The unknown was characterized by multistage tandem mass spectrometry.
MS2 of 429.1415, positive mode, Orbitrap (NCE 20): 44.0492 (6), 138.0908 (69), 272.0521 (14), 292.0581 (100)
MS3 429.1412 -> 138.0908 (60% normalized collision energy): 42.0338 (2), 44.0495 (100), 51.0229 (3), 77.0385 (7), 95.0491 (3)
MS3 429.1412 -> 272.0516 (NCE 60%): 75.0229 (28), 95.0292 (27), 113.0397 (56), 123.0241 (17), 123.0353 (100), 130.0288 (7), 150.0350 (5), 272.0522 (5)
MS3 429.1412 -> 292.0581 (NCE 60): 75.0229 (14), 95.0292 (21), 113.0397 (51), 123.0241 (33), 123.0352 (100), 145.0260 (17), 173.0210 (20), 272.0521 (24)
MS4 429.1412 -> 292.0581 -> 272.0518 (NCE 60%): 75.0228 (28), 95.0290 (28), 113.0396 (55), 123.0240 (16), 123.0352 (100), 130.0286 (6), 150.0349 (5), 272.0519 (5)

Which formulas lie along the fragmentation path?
C23H20F3N2O3+ -(C15H8F3NO2)-> C8H12NO+
C23H20F3N2O3+ -(C8H12FNO)-> C15H8F2NO2+
C23H20F3N2O3+ -(C8H11NO)-> C15H9F3NO2+ -(FH)-> C15H8F2NO2+
adduct: [M+H]+
formula: C23H19F3N2O3
smiles: O=C(NCCOc1ccccc1)c1ccccc1NC(=O)c1ccccc1C(F)(F)F
